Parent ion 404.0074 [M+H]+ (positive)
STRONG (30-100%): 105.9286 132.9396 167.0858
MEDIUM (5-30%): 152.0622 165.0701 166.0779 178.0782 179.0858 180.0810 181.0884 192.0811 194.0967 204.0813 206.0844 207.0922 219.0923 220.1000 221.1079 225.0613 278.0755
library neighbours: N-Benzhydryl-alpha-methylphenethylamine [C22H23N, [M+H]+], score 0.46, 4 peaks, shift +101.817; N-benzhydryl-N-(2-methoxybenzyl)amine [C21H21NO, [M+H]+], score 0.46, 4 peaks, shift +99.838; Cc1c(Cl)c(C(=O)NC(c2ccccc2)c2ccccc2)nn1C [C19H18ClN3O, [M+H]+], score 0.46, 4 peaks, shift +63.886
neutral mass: 402.9990
formula: C17H14BrN3O2S
fragments: 167.0858 C13H11+, 166.0779 C13H10+, 165.0701 C13H9+
class: Triazoles
smiles: O=C(O)CSc1nnc(Br)n1-c1ccc(C2CC2)c2ccccc12
name: Lesinurad
instrument: Orbitrap ID-X
collision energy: NCE 60%
